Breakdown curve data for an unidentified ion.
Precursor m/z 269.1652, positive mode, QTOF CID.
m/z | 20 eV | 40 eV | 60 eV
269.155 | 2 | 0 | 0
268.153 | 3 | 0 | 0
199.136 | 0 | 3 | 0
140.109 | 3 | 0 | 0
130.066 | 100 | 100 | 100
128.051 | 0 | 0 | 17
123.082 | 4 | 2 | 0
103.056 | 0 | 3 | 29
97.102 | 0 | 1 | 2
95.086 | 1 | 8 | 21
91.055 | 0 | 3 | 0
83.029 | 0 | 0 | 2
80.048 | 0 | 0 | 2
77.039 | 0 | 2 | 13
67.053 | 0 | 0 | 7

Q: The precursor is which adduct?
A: [M+H]+
Q: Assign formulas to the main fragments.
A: 130.066 C9H8N+, 128.051 C9H6N+, 103.056 C8H7+, 95.086 C7H11+, 77.039 C6H5+
Q: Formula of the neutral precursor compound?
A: C17H20N2O
Q: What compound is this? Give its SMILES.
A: O=C(NCc1cc2ccccc2[nH]1)C1CC2CCC1C2
